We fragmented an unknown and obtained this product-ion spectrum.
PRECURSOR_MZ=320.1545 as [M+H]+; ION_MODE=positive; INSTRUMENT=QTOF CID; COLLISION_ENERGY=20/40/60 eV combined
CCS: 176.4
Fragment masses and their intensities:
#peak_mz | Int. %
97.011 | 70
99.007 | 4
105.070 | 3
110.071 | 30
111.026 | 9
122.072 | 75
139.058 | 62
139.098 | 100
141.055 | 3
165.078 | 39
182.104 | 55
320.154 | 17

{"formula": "C15H21N5OS", "smiles": "CC(C)C(NC(=O)NCc1nnc2n1CCC2)c1cccs1"}
